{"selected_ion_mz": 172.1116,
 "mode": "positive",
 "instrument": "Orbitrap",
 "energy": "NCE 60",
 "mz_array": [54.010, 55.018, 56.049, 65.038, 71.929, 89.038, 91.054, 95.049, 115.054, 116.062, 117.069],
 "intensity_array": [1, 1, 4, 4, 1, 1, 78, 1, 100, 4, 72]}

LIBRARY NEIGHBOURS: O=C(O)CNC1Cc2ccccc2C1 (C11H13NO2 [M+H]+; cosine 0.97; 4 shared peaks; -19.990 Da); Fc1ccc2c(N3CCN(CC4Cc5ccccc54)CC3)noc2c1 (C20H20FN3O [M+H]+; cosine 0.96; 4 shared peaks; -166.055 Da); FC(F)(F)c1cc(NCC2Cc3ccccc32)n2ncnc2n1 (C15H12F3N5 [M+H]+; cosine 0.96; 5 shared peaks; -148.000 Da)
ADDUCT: [M+H]+
CANDIDATE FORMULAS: C12H13N (-2.8 ppm)
FORMULA: C12H13N
PRECURSOR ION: C12H14N+
SMILES: C#CCNC1CCc2ccccc21
NAME: rasagiline
